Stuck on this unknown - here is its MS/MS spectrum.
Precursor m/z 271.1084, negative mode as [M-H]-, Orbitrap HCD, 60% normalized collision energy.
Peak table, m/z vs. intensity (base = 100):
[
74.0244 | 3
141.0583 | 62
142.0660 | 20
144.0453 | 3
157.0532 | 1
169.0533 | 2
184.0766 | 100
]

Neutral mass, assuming [M-H]-: 271.1084 + 1.0073 = 272.1157 Da.
Candidates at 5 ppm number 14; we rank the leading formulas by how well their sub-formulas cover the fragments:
C15H16N2O3 -1.5 ppm, 100%
C9H17N6O2P +2.3 ppm, 100%
C8H13FN8O2 +4.1 ppm, 100%
C7H18ClFN6O2 -2.6 ppm, 56%
Candidate C15H16N2O3 preferred (-1.5 ppm, RDBE 9); candidates such as C9H17N6O2P achieve the same coverage only with more heteroatom kinds.
The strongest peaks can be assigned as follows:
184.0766 C12H10NO-, loss of C3H5NO2
142.0660 C10H8N-, loss of C5H7NO3
141.0583 C10H7N-, loss of C5H8NO3
Rough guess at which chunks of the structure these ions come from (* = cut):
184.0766 *Nc1ccc2cc(C(C)=O)ccc2c1
142.0660 *Nc1ccc2cc(*)ccc2c1
141.0583 *Nc1ccc2cc(*)ccc2c1
Annotated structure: L-ANAP (C15H16N2O3), C(=O)(O)C(N)CNc1ccc2cc(C(C)=O)ccc2c1
Heads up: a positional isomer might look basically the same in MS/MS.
